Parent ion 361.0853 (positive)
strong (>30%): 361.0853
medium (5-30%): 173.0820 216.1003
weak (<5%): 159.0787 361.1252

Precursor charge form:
[M+H]+
What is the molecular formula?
C17H14ClFN4O2
Annotate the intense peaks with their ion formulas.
216.1003 C11H12N4O+; 173.0820 C9H9N4+
Structure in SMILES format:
O=C(COc1ccc(F)cc1Cl)NCc1ccc(-n2ccnc2)nc1
MS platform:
Orbitrap ID-X
Energy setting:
NCE 20%
